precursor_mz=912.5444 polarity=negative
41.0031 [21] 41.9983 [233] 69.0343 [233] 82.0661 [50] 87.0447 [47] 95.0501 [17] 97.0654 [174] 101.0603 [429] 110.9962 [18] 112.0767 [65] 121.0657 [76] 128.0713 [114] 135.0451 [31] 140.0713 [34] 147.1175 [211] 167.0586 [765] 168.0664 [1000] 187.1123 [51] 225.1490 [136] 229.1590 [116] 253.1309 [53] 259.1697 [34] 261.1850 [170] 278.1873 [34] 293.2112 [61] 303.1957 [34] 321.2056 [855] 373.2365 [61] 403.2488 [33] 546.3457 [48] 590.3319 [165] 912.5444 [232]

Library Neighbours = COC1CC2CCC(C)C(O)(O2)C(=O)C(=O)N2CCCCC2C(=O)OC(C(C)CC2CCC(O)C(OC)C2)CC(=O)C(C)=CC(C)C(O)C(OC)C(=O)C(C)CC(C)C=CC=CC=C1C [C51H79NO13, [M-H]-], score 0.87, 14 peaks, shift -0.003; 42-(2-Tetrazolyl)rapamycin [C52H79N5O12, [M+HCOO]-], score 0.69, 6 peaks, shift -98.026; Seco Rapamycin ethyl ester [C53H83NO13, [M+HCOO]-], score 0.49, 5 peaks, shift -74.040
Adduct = [M-H]-
Neutral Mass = 913.5551
Formula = C51H79NO13
Diagnostic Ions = 41.9983 = cyanate
Groups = carboxylic acid; amide; ketone; alcohol; methoxy; piperidine
Smiles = COC(CC1CCC(C)C(O)(C(=O)C(=O)N2CCCCC2C(=O)O)O1)C(C)=CC=CC=CC(C)CC(C)C(=O)C(OC)C(O)C(C)=CC(C)C(=O)C=CC(C)CC1CCC(O)C(OC)C1
Name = Seco Rapamycin
Instrument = Orbitrap ID-X, MSn scans merged into one pseudo-MS2
Collision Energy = NCE 20/30/40/60 merged
